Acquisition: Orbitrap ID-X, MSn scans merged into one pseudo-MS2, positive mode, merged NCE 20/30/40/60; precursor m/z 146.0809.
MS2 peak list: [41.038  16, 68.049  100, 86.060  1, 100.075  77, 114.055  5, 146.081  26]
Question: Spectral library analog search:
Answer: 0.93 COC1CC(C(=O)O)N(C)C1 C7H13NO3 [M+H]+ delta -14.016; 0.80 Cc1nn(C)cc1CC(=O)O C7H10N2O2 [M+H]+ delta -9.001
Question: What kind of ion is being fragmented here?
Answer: [M+H]+
Question: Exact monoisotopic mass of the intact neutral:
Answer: 145.0739
Question: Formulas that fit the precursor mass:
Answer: C6H11NO3 (-1.9 ppm)
Question: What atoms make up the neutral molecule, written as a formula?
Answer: C6H11NO3
Question: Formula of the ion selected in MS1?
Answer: C6H12NO3+
Question: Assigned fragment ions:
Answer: 114.055 C5H8NO2+; 100.075 C5H10NO+; 68.049 C4H6N+; 41.038 C3H5+
Question: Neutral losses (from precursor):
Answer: CH4O (methanol) to 114.055, CH2O2 (formic acid (or H2O + CO)) to 100.075
Question: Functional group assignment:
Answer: carboxylic acid, methoxy, secondary amine, pyrrolidine
Question: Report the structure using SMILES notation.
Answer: COC1CNC(C(=O)O)C1
Question: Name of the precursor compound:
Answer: (2s,4r)-4-methoxyproline
